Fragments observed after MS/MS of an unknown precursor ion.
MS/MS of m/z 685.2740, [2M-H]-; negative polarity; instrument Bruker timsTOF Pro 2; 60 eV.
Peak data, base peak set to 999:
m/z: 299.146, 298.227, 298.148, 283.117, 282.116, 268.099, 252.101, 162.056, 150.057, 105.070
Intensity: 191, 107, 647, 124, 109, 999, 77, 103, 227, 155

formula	C19H21NO5
smiles	COc1ccc(C(NC(=O)c2ccc(C)cc2C)C(=O)O)c(OC)c1
